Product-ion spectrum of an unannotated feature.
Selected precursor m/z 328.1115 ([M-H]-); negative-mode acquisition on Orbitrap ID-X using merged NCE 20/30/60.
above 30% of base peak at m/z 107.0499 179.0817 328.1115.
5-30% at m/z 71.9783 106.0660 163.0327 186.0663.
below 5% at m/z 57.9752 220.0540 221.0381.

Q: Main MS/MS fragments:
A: 221.0381 C10H9N2O2S-; 220.0540 C10H10N3OS-; 179.0817 C9H11N2O2-; 163.0327 C8H7N2S-; 107.0499 C7H7O-; 106.0660 C7H8N-; 71.9783 CN2S-; 57.9752 CNS-
Q: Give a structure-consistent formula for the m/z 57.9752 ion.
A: CNS-
Q: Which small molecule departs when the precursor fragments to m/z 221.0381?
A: C7H9N
Q: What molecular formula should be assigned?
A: C17H19N3O2S
Q: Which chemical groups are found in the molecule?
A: amide; benzene ring
Q: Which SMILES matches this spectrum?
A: S=C(NCc1ccccc1)NNC(=O)COc1cccc(C)c1
